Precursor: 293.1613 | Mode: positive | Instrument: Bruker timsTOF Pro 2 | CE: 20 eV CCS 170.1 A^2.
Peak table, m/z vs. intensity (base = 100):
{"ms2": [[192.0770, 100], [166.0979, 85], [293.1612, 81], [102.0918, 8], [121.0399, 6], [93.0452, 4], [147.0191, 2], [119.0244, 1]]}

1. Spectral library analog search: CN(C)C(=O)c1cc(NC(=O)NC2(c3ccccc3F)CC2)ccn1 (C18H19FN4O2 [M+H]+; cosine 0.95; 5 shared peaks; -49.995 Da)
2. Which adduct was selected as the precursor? [M+H]+
3. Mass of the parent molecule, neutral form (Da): 292.1535
4. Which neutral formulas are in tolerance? C14H20N4O3 (+1.7 ppm), C12H25N2O4P (-4.0 ppm), C13H24O7 (+6.2 ppm), C12H17FN8 (-6.8 ppm), C11H24N4O3S (-9.9 ppm); 14 CHNOPSFCl formulas within 10 ppm
5. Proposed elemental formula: C14H20N4O3
6. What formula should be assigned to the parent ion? C14H21N4O3+
7. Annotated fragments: 192.0770 C9H10N3O2+, 166.0979 C8H12N3O+, 121.0399 C6H5N2O+, 102.0918 C5H12NO+, 93.0452 C5H5N2+
8. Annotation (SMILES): C1(CNC(=O)Nc2ccnc(C(=O)N(C)C)c2)CCCO1
